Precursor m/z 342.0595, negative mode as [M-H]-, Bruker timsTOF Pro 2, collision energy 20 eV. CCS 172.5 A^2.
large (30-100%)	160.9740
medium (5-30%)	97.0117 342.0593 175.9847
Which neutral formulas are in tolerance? C13H17N3O4S2 (+2.1 ppm), C11H14N5O6P (-4.1 ppm), C21H10FNO3 (+6.7 ppm), C10H13N7O5S (-9.1 ppm), C10H18F5NO2S2 (-9.1 ppm); 97 CHNOPSFCl formulas within 10 ppm. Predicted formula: C13H17N3O4S2. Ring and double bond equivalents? 7. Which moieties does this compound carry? carboxylic acid, sulfonamide, thiophene, pyrazole. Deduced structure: Cc1ccsc1S(=O)(=O)NC(C(=O)O)c1c(C)nn(C)c1C.
